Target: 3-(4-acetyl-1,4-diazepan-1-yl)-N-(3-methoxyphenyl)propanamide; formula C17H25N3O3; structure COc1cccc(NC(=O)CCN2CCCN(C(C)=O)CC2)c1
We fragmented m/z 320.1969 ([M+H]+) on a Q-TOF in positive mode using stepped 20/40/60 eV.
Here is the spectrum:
70.066, 23 C4H8N+
100.076, 70 C5H10NO+
112.077, 882 C6H10NO+
113.108, 30 C6H13N2+
155.119, 999 C8H15N2O+
320.198, 388 C17H26N3O3+
